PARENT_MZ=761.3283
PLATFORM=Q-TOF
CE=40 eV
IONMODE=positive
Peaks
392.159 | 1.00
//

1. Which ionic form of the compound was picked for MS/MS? [2M+Na]+
2. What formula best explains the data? C20H23N3O4
3. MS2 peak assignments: 392.159 C20H23N3NaO4+
